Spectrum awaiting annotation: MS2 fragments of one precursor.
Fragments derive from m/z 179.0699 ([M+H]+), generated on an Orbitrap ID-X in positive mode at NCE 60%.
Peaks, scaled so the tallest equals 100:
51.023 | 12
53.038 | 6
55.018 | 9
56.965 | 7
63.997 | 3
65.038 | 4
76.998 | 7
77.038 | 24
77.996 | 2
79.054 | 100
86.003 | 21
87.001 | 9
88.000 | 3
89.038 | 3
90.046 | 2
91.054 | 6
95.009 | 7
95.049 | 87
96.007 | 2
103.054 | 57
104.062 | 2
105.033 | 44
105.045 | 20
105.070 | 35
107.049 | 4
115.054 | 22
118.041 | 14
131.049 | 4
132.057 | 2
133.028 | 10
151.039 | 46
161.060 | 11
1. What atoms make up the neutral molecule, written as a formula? C10H10O3
2. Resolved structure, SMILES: CC1Cc2cccc(C(=O)O)c2O1
